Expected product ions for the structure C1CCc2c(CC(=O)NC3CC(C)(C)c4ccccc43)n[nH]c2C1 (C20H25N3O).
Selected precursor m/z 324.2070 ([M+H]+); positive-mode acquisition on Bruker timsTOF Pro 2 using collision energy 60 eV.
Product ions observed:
• (91.055, 77)
• (105.071, 50)
• (107.061, 16)
• (115.055, 41)
• (116.062, 21)
• (117.071, 94)
• (128.063, 18)
• (129.071, 22)
• (130.078, 51)
• (135.092, 100)
• (143.087, 17)
• (145.102, 67)
CCS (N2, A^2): 191.2
